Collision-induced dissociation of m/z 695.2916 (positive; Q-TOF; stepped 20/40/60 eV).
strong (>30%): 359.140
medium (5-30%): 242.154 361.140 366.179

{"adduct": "[2M+Na]+", "formula": "C17H24N2O3S", "precursor_ion": "C34H48N4NaO6S2+", "fragments": "242.154 C16H20NO+", "rdbe": "7", "smiles": "CNS(=O)(=O)CC1CCCN1C(=O)C1CC1c1ccccc1C"}
